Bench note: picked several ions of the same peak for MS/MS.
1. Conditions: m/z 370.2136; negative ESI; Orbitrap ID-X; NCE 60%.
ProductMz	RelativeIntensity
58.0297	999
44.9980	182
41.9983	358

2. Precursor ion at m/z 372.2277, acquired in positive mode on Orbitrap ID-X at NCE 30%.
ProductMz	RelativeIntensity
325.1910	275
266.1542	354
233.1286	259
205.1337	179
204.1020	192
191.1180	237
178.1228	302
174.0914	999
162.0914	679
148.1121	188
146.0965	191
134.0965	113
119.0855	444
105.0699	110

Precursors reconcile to 371.2209 from 370.2136 as [M-H]-, 371.2204 from 372.2277 as [M+H]+.
{"formula": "C21H29N3O3", "fragments": "from the [M+H]+ precursor, 325.1910 C20H25N2O2+; 266.1542 C18H20NO+; 178.1228 C11H16NO+; 174.0914 C11H12NO+; 162.0914 C10H12NO+", "smiles": "CC(=O)NCC12CC(C(=O)NCCc3ccccc3)(C1)C1(CCNCC1)O2"}
